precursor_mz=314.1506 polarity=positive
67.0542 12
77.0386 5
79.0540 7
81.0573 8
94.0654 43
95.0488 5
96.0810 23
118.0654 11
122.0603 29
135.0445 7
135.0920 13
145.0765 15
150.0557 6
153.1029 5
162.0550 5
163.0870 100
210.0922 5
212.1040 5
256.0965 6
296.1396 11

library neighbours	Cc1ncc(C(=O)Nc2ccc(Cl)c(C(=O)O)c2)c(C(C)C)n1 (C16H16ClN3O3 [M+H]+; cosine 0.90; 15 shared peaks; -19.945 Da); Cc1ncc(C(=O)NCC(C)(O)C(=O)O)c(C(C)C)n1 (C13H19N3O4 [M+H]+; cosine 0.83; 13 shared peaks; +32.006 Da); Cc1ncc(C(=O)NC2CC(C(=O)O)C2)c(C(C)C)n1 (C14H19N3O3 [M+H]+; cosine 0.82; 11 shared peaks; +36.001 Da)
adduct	[M+H]+
formula	C17H19N3O3
smiles	C(=O)(Nc1cc(C(=O)O)ccc1C)c1cnc(C)nc1C(C)C
instrument	Bruker timsTOF Pro 2
collision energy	40 eV
ccs	171.2
